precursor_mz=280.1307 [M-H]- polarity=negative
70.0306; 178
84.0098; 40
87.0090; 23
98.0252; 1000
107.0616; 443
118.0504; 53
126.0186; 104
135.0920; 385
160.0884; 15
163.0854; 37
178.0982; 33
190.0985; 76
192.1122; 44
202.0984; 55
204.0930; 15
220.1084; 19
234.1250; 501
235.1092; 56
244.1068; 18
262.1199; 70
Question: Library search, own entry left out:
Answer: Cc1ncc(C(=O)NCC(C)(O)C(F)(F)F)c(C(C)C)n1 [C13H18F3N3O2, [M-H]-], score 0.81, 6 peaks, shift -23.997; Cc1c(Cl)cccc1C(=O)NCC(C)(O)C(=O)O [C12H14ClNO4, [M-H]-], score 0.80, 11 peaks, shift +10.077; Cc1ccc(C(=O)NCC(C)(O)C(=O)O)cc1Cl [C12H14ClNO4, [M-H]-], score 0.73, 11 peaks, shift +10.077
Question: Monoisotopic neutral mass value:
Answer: 281.1376
Question: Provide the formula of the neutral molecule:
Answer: C13H19N3O4
Question: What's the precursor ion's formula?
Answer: C13H18N3O4-
Question: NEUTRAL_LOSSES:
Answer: CH2O2 (formic acid (or H2O + CO)) to 234.1250
Question: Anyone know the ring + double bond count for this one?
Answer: 6
Question: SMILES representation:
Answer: Cc1ncc(C(=O)NCC(C)(O)C(=O)O)c(C(C)C)n1
Question: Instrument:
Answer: Bruker timsTOF Pro 2
Question: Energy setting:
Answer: 40 eV
Question: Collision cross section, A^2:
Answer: 169.6
